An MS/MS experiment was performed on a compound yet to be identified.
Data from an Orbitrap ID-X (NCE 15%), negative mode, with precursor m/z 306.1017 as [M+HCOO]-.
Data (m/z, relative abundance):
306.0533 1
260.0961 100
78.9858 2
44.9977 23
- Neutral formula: C11H19NO4S
- Give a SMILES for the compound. CS(=O)(=O)CC1(C(=O)NC2CCCC2)COC1
